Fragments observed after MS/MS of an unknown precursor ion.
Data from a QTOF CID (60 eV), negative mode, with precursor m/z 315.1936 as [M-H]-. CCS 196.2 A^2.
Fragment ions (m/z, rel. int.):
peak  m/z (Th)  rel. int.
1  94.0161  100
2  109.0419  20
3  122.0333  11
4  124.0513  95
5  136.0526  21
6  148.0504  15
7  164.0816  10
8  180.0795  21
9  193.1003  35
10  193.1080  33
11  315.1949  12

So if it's [M-H]-, the molecule itself is 315.1936 + 1.0073 = 316.2009 Da.
We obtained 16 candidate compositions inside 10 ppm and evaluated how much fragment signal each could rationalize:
C16H24N6O -0.9 ppm, 94%
C15H28N2O5 +3.3 ppm, 90%
C13H25FN6O2 -4.5 ppm, 96%
C14H29N4O2P -6.1 ppm, 93%
C15H29ClN4O -6.7 ppm, 71%
Equal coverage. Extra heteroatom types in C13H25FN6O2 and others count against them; C16H24N6O stands (-0.9 ppm, RDBE 8).
Fragment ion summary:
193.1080 C9H13N4O-, loss of C7H10N2
148.0504 C7H6N3O-, loss of C9H17N3
136.0526 C6H6N3O-, loss of C10H17N3
124.0513 C5H6N3O-, loss of C11H17N3
109.0419 C5H5N2O-, loss of C11H18N4
Spectrum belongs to 1-(1H-imidazole-5-carbonyl)-4-{[1-(propan-2-yl)-1H-imidazol-2-yl]methyl}-1,4-diazepane (C16H24N6O); structure given as CC(C)n1ccnc1CN1CCCN(C(=O)c2cnc[nH]2)CC1.
